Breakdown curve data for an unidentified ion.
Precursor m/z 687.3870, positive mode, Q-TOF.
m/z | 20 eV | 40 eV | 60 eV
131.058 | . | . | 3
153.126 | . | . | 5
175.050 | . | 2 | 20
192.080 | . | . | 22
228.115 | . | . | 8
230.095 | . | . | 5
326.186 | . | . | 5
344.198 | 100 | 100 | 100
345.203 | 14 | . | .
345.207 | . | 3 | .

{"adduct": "[2M+H]+", "fragments": "344.198 C19H26N3O3+; 175.050 C9H7N2O2+", "formula": "C19H25N3O3", "smiles": "O=C(NC1CCOC2(CCCCC2)C1)c1ccc2[nH]c(CO)nc2c1", "name": "2-(hydroxymethyl)-N-{1-oxaspiro[5.5]undecan-4-yl}-1H-1,3-benzodiazole-5-carboxamide"}
